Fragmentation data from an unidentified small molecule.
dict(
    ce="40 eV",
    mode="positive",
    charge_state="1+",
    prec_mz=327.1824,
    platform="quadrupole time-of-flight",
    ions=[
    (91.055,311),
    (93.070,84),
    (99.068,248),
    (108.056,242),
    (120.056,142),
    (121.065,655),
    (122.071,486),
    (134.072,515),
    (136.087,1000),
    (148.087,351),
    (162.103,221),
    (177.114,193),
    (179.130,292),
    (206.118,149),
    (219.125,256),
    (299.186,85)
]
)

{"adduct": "[M+H]+", "formula": "C18H22N4O2", "smiles": "C1CCN(C(=O)COc2cccc(C)c2)CCN1c1cccnn1", "name": "2-(3-methylphenoxy)-1-[4-(pyridazin-3-yl)-1,4-diazepan-1-yl]ethan-1-one"}
